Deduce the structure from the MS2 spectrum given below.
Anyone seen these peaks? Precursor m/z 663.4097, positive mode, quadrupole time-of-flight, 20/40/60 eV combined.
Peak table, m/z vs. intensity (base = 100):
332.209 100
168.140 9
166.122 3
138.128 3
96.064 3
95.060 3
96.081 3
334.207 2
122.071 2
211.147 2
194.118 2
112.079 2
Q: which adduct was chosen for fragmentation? [2M+H]+. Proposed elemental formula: C17H25N5O2. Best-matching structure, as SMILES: CC(C)CC(c1nc(Cc2cncn2C)no1)N1CCCCC1=O.
